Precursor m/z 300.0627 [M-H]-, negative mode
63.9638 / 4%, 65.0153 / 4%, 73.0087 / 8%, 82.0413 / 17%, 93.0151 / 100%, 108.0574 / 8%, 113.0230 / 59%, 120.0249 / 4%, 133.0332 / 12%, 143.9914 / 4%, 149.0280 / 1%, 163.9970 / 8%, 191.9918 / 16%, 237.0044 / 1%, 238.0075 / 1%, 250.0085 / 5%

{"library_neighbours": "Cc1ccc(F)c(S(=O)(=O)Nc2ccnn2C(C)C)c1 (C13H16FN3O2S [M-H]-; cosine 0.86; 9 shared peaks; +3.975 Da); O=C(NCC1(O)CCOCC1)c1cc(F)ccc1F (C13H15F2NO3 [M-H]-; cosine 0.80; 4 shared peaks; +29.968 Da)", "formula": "C12H13F2N3O2S", "fragments": "250.0085 C10H5FN3O2S-; 93.0151 C6H2F-; 82.0413 C3H4N3-; 73.0087 C6H-; 63.9638 O2S-", "smiles": "CC(C)n1nccc1NS(=O)(=O)c1ccc(F)cc1F", "instrument": "Bruker timsTOF Pro 2", "collision_energy": "60 eV", "ccs": "161.2"}
